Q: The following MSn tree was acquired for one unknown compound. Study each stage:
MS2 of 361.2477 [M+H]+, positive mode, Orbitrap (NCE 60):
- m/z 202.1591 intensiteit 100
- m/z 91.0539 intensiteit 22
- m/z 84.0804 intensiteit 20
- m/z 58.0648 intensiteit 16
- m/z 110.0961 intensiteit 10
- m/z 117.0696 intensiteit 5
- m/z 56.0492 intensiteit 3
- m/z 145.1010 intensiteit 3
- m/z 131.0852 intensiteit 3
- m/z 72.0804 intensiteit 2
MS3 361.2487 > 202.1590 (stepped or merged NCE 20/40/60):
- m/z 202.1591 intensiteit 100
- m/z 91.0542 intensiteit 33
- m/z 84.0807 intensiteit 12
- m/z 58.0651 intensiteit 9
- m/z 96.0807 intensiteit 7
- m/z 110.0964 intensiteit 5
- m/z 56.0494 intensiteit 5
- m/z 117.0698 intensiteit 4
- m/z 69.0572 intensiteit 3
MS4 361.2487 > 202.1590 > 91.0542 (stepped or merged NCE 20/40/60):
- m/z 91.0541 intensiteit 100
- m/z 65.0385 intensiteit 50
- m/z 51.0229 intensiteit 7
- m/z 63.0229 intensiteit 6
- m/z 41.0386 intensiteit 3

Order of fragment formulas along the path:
C21H33N2O3+ -(C7H13NO3)-> C14H20N+ -(C7H13N)-> C7H7+
1. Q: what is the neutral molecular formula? C21H32N2O3
2. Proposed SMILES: C1CN(C(C)C(=O)NC(C(=O)O)C(C)CC)CCC1Cc1ccccc1
